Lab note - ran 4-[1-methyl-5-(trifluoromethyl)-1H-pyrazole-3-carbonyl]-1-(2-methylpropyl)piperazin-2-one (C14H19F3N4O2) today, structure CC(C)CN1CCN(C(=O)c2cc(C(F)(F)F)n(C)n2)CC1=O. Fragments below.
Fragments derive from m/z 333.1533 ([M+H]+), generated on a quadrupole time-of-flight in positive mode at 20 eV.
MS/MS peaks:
333.1540   1.00
276.1324   0.37
177.0280   0.32
305.1588   0.27
220.0699   0.15
100.1125   0.09
234.0859   0.08
